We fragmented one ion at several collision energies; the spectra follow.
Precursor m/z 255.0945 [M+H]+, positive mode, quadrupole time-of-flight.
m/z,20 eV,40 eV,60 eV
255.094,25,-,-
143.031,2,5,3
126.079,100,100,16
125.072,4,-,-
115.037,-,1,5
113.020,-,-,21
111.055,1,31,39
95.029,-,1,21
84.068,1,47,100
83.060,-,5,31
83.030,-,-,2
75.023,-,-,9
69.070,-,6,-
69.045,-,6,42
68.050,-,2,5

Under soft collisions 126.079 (C6H10N2O+) leads; under hard collisions 84.068 (C4H8N2+) leads.
Fragments: 126.079 C6H10N2O+; 113.020 C6H3F2+; 111.055 C5H7N2O+; 95.029 C6H4F+; 84.068 C4H8N2+; 83.060 C4H7N2+; 69.045 C3H5N2+
Formula: C12H12F2N2O2
Smiles: CC(C)c1nnc(COc2cc(F)ccc2F)o1
